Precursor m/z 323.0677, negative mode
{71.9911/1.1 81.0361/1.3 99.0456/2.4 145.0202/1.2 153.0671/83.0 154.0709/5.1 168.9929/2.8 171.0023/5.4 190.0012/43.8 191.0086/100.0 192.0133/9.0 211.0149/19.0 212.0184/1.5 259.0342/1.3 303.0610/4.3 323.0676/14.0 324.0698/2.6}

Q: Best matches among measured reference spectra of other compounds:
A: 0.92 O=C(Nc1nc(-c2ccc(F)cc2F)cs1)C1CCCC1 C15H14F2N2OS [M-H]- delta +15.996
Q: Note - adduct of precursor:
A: [M-H]-
Q: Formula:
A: C15H14F2N2O2S
Q: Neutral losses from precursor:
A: FH (hydrogen fluoride) to 303.0610
Q: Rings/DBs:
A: 9
Q: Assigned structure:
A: CC1CC(C(=O)Nc2nc(-c3cc(F)ccc3F)cs2)CO1
Q: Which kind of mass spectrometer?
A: Bruker timsTOF Pro 2
Q: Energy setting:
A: 40 eV
Q: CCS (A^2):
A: 175.8
